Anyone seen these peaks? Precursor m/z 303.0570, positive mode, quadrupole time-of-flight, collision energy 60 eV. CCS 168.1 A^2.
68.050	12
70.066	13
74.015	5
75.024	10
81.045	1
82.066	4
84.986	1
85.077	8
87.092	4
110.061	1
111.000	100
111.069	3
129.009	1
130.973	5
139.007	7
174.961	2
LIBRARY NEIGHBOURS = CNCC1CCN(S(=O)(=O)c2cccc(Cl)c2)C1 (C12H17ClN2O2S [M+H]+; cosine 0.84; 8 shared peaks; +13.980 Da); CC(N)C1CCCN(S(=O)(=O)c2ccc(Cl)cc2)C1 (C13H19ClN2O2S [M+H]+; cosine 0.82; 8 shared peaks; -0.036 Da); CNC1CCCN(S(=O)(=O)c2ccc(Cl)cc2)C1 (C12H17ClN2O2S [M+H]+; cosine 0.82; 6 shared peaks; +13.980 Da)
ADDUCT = [M+H]+
FORMULA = C12H15ClN2O3S
DIAGNOSTIC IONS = 70.066 = pyrrolinium (proline/pyrrolidine immonium)
SMILES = NC1CCN(C(=O)CS(=O)(=O)c2ccc(Cl)cc2)C1
